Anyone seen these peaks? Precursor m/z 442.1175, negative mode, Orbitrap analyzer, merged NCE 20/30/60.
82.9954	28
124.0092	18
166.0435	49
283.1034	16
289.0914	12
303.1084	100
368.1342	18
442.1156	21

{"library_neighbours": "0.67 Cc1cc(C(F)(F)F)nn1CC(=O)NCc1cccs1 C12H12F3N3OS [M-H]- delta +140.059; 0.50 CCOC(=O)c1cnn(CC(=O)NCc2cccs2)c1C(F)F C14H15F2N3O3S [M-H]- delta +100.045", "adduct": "[M-H]-", "formula": "C21H22FN5OS2", "fragments": "303.1084 C15H16FN4S-, 289.0914 C14H14FN4S-, 82.9954 C4H3S-", "smiles": "O=C(CSc1cc(N2CCN(c3ccccc3F)CC2)ncn1)NCc1cccs1"}
